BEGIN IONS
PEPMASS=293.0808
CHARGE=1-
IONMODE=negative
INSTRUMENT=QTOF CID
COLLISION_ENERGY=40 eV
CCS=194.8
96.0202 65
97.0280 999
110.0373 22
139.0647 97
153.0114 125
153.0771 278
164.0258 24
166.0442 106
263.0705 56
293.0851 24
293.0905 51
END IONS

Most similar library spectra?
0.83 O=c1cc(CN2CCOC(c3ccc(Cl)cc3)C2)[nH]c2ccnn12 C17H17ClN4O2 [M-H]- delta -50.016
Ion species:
[M-H]-
What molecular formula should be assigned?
C13H15ClN4O2
Annotate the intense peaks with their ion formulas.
166.0442 C9H9ClN-, 153.0771 C6H9N4O-, 153.0114 C8H6ClO-
Molecular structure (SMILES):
O=c1nc(CN2CCOC(c3ccc(Cl)cc3)C2)[nH][nH]1
Structure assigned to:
5-{[(2R)-2-(4-chlorophenyl)morpholin-4-yl]methyl}-2,3-dihydro-1H-1,2,4-triazol-3-one
